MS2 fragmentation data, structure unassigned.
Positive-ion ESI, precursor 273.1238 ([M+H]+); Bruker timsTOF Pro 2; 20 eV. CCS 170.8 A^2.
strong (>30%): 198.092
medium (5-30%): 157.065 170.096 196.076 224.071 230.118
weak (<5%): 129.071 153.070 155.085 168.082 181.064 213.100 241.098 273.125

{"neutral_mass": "272.1161", "fragments": "224.071 C14H10NO2+, 198.092 C13H12NO+, 170.096 C12H12N+", "formula": "C15H16N2O3", "class": "Organoheterocyclic compounds / Diazines", "smiles": "COC(=O)C1=C(C)NC(=O)NC1C=Cc1ccccc1"}
